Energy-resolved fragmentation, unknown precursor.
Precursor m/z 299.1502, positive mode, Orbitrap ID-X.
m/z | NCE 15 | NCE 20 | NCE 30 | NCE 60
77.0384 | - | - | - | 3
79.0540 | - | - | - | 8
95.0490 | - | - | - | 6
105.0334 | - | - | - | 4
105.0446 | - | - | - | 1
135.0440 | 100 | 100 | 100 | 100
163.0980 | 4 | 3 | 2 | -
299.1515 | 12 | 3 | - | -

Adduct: [M+H]+
Fragments: 135.0440 C8H7O2+
Formula: C16H18N4O2
Class: Piperazines
Name: piribedil
Smiles: c1cnc(N2CCN(Cc3ccc4c(c3)OCO4)CC2)nc1
